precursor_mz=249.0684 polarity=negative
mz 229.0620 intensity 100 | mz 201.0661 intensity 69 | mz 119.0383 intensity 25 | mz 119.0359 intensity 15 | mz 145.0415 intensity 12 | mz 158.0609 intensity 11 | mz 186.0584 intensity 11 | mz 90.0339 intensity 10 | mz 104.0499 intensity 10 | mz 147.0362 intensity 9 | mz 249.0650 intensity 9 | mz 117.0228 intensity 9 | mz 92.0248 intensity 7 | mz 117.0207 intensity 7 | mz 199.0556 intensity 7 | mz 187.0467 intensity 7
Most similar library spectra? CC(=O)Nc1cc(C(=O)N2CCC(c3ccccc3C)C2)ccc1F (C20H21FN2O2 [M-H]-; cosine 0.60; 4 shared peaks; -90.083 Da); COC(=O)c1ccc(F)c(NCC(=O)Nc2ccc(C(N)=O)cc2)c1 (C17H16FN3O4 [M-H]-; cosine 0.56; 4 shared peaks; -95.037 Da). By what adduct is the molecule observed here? [M-H]-. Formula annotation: C12H11FN2O3. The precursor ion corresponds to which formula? C12H10FN2O3-. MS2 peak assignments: 201.0661 C11H9N2O2-, 158.0609 C10H8NO-, 147.0362 C8H4FN2-, 119.0359 C7H5NO-, 117.0207 C7H3NO-, 104.0499 C7H6N-, 92.0248 C6H4O-, 90.0339 C6H4N-. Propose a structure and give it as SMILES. O=C1COc2ccc(C(=O)NC3CC3F)cc2N1. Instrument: Bruker timsTOF Pro 2. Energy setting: stepped 20/40/60 eV. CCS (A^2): 158.4.
